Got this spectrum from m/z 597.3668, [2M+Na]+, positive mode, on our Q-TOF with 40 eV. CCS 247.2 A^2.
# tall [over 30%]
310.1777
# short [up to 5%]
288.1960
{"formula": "C18H25NO2", "fragments": "310.1777 C18H25NNaO2+"}
